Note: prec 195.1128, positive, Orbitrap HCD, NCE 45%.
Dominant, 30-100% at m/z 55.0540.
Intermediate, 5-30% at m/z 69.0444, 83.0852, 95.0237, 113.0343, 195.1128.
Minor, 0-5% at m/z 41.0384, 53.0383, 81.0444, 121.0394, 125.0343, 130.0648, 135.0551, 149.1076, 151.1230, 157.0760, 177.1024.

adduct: [M+H]+
formula: C10H14N2O2
smiles: O=C(O)c1cn[nH]c1C1CCCCC1
